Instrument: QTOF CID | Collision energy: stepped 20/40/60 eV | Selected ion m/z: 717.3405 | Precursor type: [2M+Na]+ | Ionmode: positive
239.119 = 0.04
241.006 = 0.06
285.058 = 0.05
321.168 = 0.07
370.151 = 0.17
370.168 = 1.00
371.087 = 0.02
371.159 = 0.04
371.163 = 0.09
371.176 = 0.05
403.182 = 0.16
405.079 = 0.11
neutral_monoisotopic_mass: 347.1746. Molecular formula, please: C20H21N5O. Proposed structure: Cc1cnn(C2CCCN(C(=O)c3cc4ccccc4n3CC#N)C2)c1. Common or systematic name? 2-{2-[3-(4-methyl-1H-pyrazol-1-yl)piperidine-1-carbonyl]-1H-indol-1-yl}acetonitrile.
